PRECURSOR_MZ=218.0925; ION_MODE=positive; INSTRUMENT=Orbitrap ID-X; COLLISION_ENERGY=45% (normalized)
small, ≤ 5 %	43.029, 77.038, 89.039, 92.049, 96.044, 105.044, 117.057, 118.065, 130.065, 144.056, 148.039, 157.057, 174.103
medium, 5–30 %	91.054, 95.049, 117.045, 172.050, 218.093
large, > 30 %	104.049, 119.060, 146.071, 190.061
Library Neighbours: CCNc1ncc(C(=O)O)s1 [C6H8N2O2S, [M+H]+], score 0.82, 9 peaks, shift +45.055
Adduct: [M+H]+
Candidate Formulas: C11H11N3O2 (+0.4 ppm), C8H15ClF3N (+3.3 ppm), C8H12FN3O3 (-4.8 ppm); 5 CHNOPSFCl formulas within 5 ppm
Formula: C11H11N3O2
Fragments: 190.061 C9H8N3O2+; 172.050 C9H6N3O+; 146.071 C8H8N3+; 144.056 C8H6N3+; 95.049 C6H7O+; 77.038 C6H5+
Diagnostic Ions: 77.038 = phenyl
Rdbe: 8
Smiles: CCn1cnnc1-c1ccc(C(=O)O)cc1
